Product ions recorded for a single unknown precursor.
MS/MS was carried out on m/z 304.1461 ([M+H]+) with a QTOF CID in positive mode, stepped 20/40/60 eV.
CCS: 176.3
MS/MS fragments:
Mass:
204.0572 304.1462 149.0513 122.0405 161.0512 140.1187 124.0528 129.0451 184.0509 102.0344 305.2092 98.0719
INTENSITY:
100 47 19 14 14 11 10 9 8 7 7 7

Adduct [M+H]+ -> M = 304.1461 - 1.0073 = 303.1388 Da
At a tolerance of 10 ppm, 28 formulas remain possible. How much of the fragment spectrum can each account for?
C7H20F2N7O2P +1.3 ppm, 85%
C16H18FN3O2 +1.7 ppm, 92%
C19H17N3O +5.5 ppm, 69%
C9H15F2N9O +6.8 ppm, 81%
C16H18FN3O2 (+1.7 ppm, RDBE 9) gives the best fit to the product ions.
How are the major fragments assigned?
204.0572 C10H7FN3O+, loss of C6H12O
184.0509 C10H6N3O+, loss of C6H13FO
161.0512 C9H6FN2+, loss of C7H13NO2
Spectrum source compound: CC(O)(C(=O)Nc1cnn(-c2ccccc2F)c1)C1CCC1, C16H18FN3O2.
